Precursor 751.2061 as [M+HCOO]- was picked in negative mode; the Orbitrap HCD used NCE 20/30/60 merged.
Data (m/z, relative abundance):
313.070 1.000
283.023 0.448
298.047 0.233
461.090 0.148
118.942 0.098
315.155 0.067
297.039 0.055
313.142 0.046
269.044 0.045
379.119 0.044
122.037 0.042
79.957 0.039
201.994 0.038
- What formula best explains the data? C33H38O17
- Annotation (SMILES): COc1ccc(-c2cc(=O)c3c(O)c(OC)c(OC4OC(COC5OC(C)C(O)C(OC(C)=O)C5OC(C)=O)C(O)C(O)C4O)cc3o2)cc1
- Name: Isolinariinn C
